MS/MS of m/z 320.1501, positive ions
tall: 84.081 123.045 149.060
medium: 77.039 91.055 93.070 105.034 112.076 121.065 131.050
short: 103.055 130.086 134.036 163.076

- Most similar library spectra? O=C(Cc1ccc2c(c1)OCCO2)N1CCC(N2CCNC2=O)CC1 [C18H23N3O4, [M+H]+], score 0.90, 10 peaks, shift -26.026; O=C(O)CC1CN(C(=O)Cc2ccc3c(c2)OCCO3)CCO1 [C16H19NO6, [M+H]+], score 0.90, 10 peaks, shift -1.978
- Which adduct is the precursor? [M+H]+
- Which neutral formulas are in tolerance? C10H21N7O3S (+0.5 ppm), C8H23FN5O5P (+2.3 ppm), C17H21NO5 (+2.7 ppm), C16H22N3O2P (-6.7 ppm), C9H24Cl2FN7 (-8.2 ppm); 32 CHNOPSFCl formulas within 10 ppm
- Which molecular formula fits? C17H21NO5
- Annotated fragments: 149.060 C9H9O2+, 123.045 C7H7O2+, 121.065 C8H9O+, 112.076 C6H10NO+, 105.034 C7H5O+, 91.055 C7H7+, 84.081 C5H10N+, 77.039 C6H5+
- Which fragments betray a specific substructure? 91.055 = benzyl/tropylium; 84.081 = tetrahydropyridinium (piperidine type); 77.039 = phenyl
- Identify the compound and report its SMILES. O=C(O)C1CCCN(C(=O)CCc2ccc3c(c2)OCCO3)C1
- MS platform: Bruker timsTOF Pro 2
- Which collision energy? 60 eV
- CCS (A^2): 174.5
